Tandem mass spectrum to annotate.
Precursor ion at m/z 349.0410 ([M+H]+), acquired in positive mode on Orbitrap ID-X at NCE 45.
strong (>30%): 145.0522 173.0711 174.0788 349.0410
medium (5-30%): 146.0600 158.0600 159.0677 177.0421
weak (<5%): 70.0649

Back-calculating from [M+H]+, 349.0410 - 1.0073 yields a neutral mass of 348.0337 Da.
Accurate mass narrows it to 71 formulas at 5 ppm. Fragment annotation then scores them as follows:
C16H13ClN2O3S +0.5 ppm, 100%
C11H10F2N4O5S -0.8 ppm, 100%
C15H13N2O4PS +1.0 ppm, 100%
C9H13ClN8OS2 -1.4 ppm, 100%
C8H17ClN4O5S2 +2.4 ppm, 100%
C16H13ClN2O3S and C11H10F2N4O5S tie on the fragments. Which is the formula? C16H13ClN2O3S (+0.5 ppm, RDBE 11).
What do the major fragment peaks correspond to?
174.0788 C10H10N2O+, loss of C6H4ClO2S
173.0711 C10H9N2O+, loss of C6H5ClO2S
158.0600 C10H8NO+, loss of C6H6ClNO2S
146.0600 C9H8NO+, loss of C7H6ClNO2S
Here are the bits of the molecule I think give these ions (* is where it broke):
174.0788 *NCc1cncc(-c2ccco2)c1
173.0711 *NCc1cncc(-c2ccco2)c1
158.0600 *Cc1cncc(-c2ccco2)c1
146.0600 *c1cncc(-c2ccco2)c1
Best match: c1ncc(-c2ccco2)cc1CNS(=O)(=O)c1ccccc1Cl [C16H13ClN2O3S]
